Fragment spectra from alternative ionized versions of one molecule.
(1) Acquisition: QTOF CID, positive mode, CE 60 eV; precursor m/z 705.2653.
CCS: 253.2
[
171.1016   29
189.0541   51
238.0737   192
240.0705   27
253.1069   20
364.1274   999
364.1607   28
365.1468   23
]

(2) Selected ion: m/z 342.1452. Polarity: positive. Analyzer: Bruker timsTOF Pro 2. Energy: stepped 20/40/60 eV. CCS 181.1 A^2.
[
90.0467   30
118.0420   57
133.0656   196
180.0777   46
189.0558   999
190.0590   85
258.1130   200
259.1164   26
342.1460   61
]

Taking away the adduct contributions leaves 341.1380 from 705.2653 as [2M+Na]+, 341.1379 from 342.1452 as [M+H]+.
1. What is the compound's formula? C18H19N3O4
2. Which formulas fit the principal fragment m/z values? from the [M+H]+ precursor, 258.1130 C15H16NO3+, 189.0558 C11H9O3+, 180.0777 C8H10N3O2+, 133.0656 C9H9O+
3. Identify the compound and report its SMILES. COc1ccc2oc(C(=O)N3CCCC3c3nc(C)no3)c(C)c2c1
4. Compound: 5-[1-(5-methoxy-3-methyl-1-benzofuran-2-carbonyl)pyrrolidin-2-yl]-3-methyl-1,2,4-oxadiazole
